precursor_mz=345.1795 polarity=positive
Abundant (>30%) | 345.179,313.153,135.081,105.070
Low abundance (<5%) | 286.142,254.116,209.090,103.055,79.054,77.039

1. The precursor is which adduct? [M+H]+
2. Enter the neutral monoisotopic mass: 344.1712
3. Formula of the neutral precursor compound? C17H23F3N2O2
4. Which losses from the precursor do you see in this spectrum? CH4O (methanol) to 313.153
5. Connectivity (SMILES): COCc1cccc(CN2CC(NC(C)=O)CCC2C(F)(F)F)c1
6. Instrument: Bruker timsTOF Pro 2
7. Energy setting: 20 eV
8. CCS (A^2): 173.4
